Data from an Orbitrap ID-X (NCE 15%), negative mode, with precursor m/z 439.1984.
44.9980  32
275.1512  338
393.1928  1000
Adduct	[M+HCOO]-
Formula	C22H26N4O3
Fragments	393.1928 C22H25N4O3-, 275.1512 C14H19N4O2-
Neutral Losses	CH2O2 (formic acid from the adduct) to 393.1928
Smiles	O=C(CCNC(=O)C1CCCN1C(=O)Cc1ccccc1)NCc1cccnc1
